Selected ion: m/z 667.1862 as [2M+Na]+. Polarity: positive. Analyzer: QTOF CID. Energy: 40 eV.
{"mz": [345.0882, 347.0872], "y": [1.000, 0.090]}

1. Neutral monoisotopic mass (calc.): 322.0987
2. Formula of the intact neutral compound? C15H18N2O4S
3. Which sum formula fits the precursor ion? C30H36N4NaO8S2+
